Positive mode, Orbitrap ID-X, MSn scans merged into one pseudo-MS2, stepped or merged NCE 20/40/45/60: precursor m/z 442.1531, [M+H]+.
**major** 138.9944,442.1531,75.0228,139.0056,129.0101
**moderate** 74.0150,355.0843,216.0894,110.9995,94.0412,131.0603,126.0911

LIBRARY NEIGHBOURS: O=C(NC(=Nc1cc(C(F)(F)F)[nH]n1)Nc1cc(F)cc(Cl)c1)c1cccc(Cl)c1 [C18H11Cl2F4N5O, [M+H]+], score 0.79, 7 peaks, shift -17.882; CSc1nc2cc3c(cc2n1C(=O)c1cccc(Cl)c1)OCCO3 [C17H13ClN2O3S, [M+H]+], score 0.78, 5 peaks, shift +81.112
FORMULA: C23H24ClN3O4
PRECURSOR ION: C23H25ClN3O4+
GROUPS: lactam, ketone, tertiary amine, benzene ring, pyridine, morpholine, aryl chloride
SMILES: O=C1C(=O)N(CCCN2CCOCC2)C(c2cccnc2)C1=C(O)c1ccc(Cl)cc1
